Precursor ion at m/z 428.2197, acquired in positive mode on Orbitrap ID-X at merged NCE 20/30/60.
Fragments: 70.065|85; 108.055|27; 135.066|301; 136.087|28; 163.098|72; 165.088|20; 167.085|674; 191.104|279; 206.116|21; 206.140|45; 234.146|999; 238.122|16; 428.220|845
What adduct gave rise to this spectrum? [M+H]+
Monoisotopic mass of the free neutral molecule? 427.2121
Calculated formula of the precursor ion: C24H26N7O+
Which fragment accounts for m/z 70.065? C4H8N+
Based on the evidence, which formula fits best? C24H25N7O
Deduced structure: CCn1nnc2c(N3CCN(C(=O)Cc4ccc(-c5ccccc5)cc4)CC3)ncnc21
